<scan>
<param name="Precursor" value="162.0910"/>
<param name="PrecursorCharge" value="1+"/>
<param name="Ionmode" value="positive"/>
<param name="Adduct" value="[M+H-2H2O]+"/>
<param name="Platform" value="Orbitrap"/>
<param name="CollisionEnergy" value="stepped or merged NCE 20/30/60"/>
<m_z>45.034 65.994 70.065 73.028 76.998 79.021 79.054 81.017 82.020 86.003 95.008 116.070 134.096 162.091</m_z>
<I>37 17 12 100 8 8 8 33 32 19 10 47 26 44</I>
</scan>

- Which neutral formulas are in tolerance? C8H17F2NS (-0.6 ppm), C10H15NO3 (-1.7 ppm), C5H16ClN5O (+2.6 ppm)
- What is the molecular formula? C10H15NO3
- Determine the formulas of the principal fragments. 134.096 C9H12N+; 70.065 C4H8N+; 45.034 C2H5O+
- What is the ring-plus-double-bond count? 4
- Report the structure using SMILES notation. CC(C)(C)c1cnc(CCC(=O)O)o1
